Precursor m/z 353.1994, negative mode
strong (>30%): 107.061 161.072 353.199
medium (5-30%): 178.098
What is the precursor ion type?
[M-H]-
Neutral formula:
C20H26N4O2
Annotate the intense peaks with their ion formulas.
178.098 C9H12N3O-, 161.072 C9H9N2O-, 107.061 C6H7N2-
What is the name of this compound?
3-{2-[ethyl(methyl)amino]-2-phenylacetamido}-N-(6-methylpyridin-2-yl)propanamide
Proposed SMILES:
CCN(C)C(C(=O)NCCC(=O)Nc1cccc(C)n1)c1ccccc1
Instrument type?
Bruker timsTOF Pro 2
Which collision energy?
stepped 20/40/60 eV
Collision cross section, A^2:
187.8
